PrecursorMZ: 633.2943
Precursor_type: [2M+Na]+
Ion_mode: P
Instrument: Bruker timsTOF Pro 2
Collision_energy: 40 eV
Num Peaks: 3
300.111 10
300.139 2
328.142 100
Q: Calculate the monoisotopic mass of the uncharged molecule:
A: 305.1528
Q: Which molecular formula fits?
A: C19H19N3O
Q: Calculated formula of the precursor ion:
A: C38H38N6NaO2+
Q: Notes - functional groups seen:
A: amide, benzene ring, imidazole
Q: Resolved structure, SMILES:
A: Cc1nc2c(C(=O)NC3(c4ccccc4)CCC3)cccc2[nH]1
